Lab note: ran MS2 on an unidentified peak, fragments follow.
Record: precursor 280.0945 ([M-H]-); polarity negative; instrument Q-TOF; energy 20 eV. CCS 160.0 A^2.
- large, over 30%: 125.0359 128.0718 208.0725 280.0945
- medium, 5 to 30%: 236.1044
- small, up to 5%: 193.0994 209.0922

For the [M-H]- case the neutral comes to 280.0945 + 1.0073 = 281.1018 Da.
Even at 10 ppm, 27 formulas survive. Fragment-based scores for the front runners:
C12H15N3O5 +2.2 ppm, 98%
C10H17F2N3O2S +2.9 ppm, 98%
C7H16ClN7O3 +5.2 ppm, 89%
C12H15F4NO2 -7.5 ppm, 71%
Candidate C12H15N3O5 preferred (+2.2 ppm, RDBE 7); candidates such as C10H17F2N3O2S achieve the same coverage only with more heteroatom kinds.
Main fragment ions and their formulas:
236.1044 C11H14N3O3-, loss of carbon dioxide (CO2)
208.0725 C9H10N3O3-, loss of C3H4O2
128.0718 C6H10NO2-, loss of C6H4N2O3
125.0359 C5H5N2O2-, loss of C7H9NO3
Substructures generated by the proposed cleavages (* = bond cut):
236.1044 *C(C)N(C(=O)c1c[nH]c(=O)n(C)c1=O)C1CC1
208.0725 *N(C(=O)c1c[nH]c(=O)n(C)c1=O)C1CC1
128.0718 *N(C1CC1)C(C)C(=O)O
125.0359 *c1c[nH]c(=O)n(C)c1=O
Output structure CC(C(=O)O)N(C(=O)c1c[nH]c(=O)n(C)c1=O)C1CC1, formula C12H15N3O5.
